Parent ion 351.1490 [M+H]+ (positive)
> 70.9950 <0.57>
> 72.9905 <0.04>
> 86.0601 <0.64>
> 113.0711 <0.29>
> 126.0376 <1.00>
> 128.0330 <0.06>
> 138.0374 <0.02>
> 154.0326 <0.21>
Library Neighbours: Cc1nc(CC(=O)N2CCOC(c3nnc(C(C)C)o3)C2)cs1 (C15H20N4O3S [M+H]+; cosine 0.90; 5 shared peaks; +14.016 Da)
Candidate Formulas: C16H22N4O3S (+1.3 ppm), C10H22ClF3N6O2 (-7.9 ppm), C12H24F2O9 (+8.2 ppm); 72 CHNOPSFCl formulas within 10 ppm
Formula: C16H22N4O3S
Precursor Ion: C16H23N4O3S+
Fragments: 126.0376 C6H8NS+; 113.0711 C5H9N2O+; 86.0601 C4H8NO+
Rdbe: 8
Smiles: n1c(CC(=O)N2CCOCC2c2nnc(C(C)C)o2)csc1CC
Instrument: Bruker timsTOF Pro 2
Collision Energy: 60 eV
Ccs: 179.8
